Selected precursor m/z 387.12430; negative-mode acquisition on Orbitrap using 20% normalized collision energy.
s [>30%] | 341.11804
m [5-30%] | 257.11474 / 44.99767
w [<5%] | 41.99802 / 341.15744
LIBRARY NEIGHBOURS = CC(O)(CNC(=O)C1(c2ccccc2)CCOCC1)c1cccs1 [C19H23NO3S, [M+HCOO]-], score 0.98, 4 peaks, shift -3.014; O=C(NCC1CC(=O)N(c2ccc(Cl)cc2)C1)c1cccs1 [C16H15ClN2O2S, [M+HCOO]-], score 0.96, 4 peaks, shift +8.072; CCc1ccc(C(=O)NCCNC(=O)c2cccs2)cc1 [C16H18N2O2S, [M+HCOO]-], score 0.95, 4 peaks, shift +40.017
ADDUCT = [M+HCOO]-
NEUTRAL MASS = 342.1263
FORMULA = C16H18N6OS
PRECURSOR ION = C17H19N6O3S-
SMILES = c1ccsc1C(=O)NCCNc1ccc(-n2nc(C)cc2C)nn1
NAME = N-(2-((6-(3,5-dimethyl-1H-pyrazol-1-yl)pyridazin-3-yl)amino)ethyl)thiophene-2-carboxamide
